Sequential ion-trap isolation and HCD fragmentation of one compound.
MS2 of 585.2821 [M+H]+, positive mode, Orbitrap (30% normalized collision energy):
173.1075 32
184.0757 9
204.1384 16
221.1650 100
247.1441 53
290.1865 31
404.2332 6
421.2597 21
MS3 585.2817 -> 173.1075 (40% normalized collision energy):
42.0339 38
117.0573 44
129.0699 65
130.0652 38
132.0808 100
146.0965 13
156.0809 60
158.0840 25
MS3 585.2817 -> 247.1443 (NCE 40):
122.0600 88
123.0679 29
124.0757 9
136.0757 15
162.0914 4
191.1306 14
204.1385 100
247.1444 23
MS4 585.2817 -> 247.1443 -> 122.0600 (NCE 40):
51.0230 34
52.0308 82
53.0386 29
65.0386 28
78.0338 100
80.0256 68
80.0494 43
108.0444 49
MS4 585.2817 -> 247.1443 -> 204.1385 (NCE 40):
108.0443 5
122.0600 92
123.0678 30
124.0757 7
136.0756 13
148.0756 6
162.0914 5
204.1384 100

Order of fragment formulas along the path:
C32H37N6O5+ -(C21H24N4O5)-> C11H13N2+
C32H37N6O5+ -(C18H18N4O3)-> C14H19N2O2+ -(C7H11NO)-> C7H8NO+
C32H37N6O5+ -(C18H18N4O3)-> C14H19N2O2+ -(CHNO)-> C13H18NO+
{"formula": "C32H36N6O5", "class": "Amino acids, peptides, and analogues", "smiles": "COc1ccc(C2(CNC(=O)C(C)(Cc3c[nH]c4ccccc34)NC(=O)Nc3ccc([N+](=O)[O-])cc3)CCCCC2)nc1"}
